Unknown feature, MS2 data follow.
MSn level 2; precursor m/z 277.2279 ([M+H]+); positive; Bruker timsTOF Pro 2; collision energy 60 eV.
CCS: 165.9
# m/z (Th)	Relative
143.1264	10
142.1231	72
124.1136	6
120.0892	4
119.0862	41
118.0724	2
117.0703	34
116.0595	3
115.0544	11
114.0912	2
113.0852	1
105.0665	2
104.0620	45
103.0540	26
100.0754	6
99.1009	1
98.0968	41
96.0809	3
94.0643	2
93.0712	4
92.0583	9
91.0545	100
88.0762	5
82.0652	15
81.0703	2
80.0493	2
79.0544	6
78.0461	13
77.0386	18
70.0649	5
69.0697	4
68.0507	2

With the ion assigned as [M+H]+, the free molecule has mass 277.2279 - 1.0073 = 276.2206.
10 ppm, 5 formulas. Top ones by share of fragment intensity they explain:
C17H28N2O +1.7 ppm, 91%
C14H29FN2O2 -2.5 ppm, 32%
C15H33O2P -4.3 ppm, 1%
C16H33ClO -5.0 ppm, 0%
C10H25FN8 +7.2 ppm, 43%
m/z 113.0852 cannot arise from C10H25FN8, but from C17H28N2O it is readily C6H11NO+.
Best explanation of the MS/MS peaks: C17H28N2O (+1.7 ppm, RDBE 5).
What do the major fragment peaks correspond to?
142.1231 C8H16NO+, loss of C9H13N
119.0862 C9H11+, loss of C8H18N2O
117.0703 C9H9+, loss of C8H20N2O
104.0620 C8H8+, loss of C9H21N2O
103.0540 C8H7+, loss of C9H22N2O
98.0968 C6H12N+, loss of C11H17NO
91.0545 C7H7+, loss of C10H22N2O; benzyl/tropylium
Structure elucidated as C1CC(CNCc2ccc(CC)cc2)CCN1CCO; its formula is C17H28N2O.
